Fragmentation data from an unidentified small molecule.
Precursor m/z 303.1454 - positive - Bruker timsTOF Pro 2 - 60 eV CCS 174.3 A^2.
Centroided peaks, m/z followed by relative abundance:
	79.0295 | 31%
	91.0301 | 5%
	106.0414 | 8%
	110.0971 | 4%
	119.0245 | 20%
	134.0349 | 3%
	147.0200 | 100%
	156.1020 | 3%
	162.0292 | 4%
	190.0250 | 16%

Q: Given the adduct [M+H]+, what is the neutral mass? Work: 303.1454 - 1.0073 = 302.1381 Da.
10 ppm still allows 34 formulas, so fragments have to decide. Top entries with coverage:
C15H18N4O3 +0.8 ppm, 100%
C12H19FN4O4 -3.0 ppm, 78%
C10H19ClN8O +3.6 ppm, 88%
C13H23N2O4P -4.7 ppm, 88%
C14H23ClN2O3 -5.3 ppm, 88%
Scoring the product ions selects C15H18N4O3 (mass error +0.8 ppm, RDBE 9).
Interpretation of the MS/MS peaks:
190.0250 C8H4N3O3+, loss of C7H15N
162.0292 C7H4N3O2+, loss of C8H15NO
147.0200 C7H3N2O2+, loss of C8H16N2O
134.0349 C6H4N3O+, loss of C9H15NO2
110.0971 C7H12N+, loss of C8H7N3O3
Putative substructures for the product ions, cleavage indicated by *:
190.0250 *C(=O)c1cnc2[nH]c(=O)[nH]c(=O)c2c1
162.0292 *c1cnc2[nH]c(=O)[nH]c(=O)c2c1
110.0971 *N1CC(C)(C)C1(C)C
Confirmed: CC1(C)CN(C(=O)c2cnc3[nH]c(=O)[nH]c(=O)c3c2)C1(C)C (C15H18N4O3).
